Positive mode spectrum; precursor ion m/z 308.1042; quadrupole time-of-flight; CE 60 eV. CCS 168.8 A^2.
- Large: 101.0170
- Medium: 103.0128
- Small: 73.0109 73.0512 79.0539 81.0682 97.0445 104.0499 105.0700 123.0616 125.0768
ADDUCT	[M+H]+
NEUTRAL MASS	307.0966
FORMULA	C12H16F3N3OS
PRECURSOR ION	C12H17F3N3OS+
FRAGMENTS	101.0170 C3H5N2S+
GROUPS	amide, trifluoromethyl
SMILES	Cc1nnsc1C(=O)NCC1CCC(C(F)(F)F)CC1
